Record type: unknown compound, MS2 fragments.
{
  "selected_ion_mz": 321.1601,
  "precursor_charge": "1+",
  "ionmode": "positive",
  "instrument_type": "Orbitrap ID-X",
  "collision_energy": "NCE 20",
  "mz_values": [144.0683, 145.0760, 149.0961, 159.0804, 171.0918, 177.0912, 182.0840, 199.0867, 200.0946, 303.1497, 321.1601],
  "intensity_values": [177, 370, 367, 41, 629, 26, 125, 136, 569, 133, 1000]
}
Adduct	[M+H]+
Fragments	200.0946 C12H12N2O+, 171.0918 C11H11N2+, 149.0961 C10H13O+, 145.0760 C9H9N2+, 144.0683 C9H8N2+
Formula	C20H20N2O2
Groups	amide, benzene ring, pyridine
Smiles	Cc1ccc(OC(C)C(=O)Nc2cccc3cccnc23)c(C)c1
